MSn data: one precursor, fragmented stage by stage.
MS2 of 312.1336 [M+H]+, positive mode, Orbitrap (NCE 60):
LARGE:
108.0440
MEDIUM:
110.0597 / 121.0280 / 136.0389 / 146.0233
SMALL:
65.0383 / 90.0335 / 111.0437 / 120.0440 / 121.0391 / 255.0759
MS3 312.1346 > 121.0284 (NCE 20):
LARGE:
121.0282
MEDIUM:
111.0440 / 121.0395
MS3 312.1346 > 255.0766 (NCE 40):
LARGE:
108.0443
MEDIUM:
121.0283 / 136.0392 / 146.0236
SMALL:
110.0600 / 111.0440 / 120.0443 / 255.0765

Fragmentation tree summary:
C17H18N3O3+ -(C10H13N3O)-> C7H5O2+
C17H18N3O3+ -(C3H7N)-> C14H11N2O3+
Which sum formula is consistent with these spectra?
C17H17N3O3
Translate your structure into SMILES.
Cn1c(C(=O)Nc2ccc(C(=O)NC3CC3)cc2)cccc1=O
